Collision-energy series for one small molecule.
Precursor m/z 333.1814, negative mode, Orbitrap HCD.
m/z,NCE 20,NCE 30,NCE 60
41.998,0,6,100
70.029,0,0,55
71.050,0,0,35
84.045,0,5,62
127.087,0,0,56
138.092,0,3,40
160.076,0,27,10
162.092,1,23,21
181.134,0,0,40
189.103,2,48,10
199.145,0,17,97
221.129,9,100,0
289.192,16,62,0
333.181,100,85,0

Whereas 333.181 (C18H25N2O4-) is the most intense fragment under gentle conditions, 41.998 (CNO-) prevails under harsh ones.
{"adduct": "[M-H]-", "fragments": "289.192 C17H25N2O2-; 221.129 C12H17N2O2-; 199.145 C10H19N2O2-; 189.103 C11H13N2O-; 181.134 C10H17N2O-; 162.092 C10H12NO-; 160.076 C10H10NO-; 138.092 C8H12NO-", "formula": "C18H26N2O4", "smiles": "CC(C)C1CN(C(C)C(=O)NCc2ccc(C(=O)O)cc2)CCO1"}
